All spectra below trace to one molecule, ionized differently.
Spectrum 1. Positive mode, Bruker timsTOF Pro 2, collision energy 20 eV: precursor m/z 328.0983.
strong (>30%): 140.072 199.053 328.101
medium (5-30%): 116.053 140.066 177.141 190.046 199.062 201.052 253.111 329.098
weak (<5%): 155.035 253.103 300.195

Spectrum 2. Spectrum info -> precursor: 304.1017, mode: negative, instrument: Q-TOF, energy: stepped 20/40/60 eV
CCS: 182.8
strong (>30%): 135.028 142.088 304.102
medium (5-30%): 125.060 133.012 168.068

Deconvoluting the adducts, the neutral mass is 305.1091 from 328.0983 as [M+Na]+, 305.1090 from 304.1017 as [M-H]-.
{"formula": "C16H19NO3S", "fragments": "from the [M-H]- precursor, 168.068 C8H10NO3-, 142.088 C7H12NO2-, 135.028 C8H7S-, 133.012 C8H5S-, 125.060 C7H9O2-", "name": "4-(2,3-dihydro-1-benzothiophene-3-amido)cyclohexane-1-carboxylic acid", "smiles": "O=C(O)C1CCC(NC(=O)C2CSc3ccccc32)CC1"}
